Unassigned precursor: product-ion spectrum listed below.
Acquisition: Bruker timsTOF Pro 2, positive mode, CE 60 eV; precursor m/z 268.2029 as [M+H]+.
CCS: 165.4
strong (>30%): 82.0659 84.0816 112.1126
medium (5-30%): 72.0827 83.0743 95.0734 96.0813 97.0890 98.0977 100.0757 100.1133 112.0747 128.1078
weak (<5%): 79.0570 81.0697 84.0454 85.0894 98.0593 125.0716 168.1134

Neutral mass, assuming [M+H]+: 268.2029 - 1.0073 = 267.1956 Da.
My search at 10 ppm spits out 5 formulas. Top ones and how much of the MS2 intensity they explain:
C7H25N9S +1.0 ppm, 67%
C14H25N3O2 +3.5 ppm, 95%
C7H22FN9O +9.3 ppm, 70%
The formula C14H25N3O2 best accounts for the observed fragments, at +3.5 ppm and RDBE 4.
What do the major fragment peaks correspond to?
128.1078 C7H14NO+, loss of C7H12N2O
112.1126 C7H14N+, loss of C7H12N2O2
97.0890 C6H11N+, loss of C8H15N2O2
84.0816 C5H10N+, loss of C9H16N2O2
82.0659 C5H8N+, loss of C9H18N2O2
Best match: CCCc1nc(CN2CCCOC(C(C)C)C2)no1 [C14H25N3O2]
